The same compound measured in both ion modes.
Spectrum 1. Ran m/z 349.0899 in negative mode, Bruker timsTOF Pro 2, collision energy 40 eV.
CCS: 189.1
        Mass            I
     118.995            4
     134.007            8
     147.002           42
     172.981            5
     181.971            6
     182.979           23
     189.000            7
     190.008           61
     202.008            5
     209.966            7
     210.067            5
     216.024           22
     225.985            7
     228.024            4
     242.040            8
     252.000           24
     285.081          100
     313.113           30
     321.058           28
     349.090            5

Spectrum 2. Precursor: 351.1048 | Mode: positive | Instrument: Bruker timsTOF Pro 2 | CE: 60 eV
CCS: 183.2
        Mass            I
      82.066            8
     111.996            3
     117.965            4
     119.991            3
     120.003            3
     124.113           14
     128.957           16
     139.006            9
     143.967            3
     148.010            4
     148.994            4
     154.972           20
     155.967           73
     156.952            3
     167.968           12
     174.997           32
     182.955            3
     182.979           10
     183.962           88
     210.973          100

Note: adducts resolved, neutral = 350.0972 from 349.0899 as [M-H]-; 350.0975 from 351.1048 as [M+H]+.
1. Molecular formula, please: C16H19ClN4OS
2. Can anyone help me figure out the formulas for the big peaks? from the [M-H]- precursor, 321.058 C14H14ClN4OS-; 313.113 C16H17N4OS-; 285.081 C14H13N4OS-; 190.008 C8H4N3OS-; 147.002 C7H3N2S-
3. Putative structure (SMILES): c1(Cl)ccc(-c2n[nH]cc2C(=O)NC2CC(C)N(C3CC3)C2)s1
